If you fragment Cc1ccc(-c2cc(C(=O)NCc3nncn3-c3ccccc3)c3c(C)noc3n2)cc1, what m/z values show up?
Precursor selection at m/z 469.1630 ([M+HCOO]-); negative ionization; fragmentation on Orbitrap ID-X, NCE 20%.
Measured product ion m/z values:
{"mz_values": [199.062, 342.124, 423.157], "intensity_values": [5, 18, 100], "ann": ["C10H7N4O-", "", "C24H19N6O2-"]}
